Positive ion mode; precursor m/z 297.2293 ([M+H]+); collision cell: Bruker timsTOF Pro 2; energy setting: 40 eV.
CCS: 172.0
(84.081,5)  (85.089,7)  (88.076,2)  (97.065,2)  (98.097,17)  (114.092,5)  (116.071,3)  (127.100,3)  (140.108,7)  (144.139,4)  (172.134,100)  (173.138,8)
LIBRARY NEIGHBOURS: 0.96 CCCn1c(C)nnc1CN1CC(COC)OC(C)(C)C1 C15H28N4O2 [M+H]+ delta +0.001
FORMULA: C15H28N4O2
PRECURSOR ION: C15H29N4O2+
FRAGMENTS: 172.134 C9H18NO2+; 140.108 C8H14NO+; 98.097 C6H12N+
RDBE: 4
SMILES: COCC1CN(Cc2ncnn2CC(C)C)CC(C)(C)O1
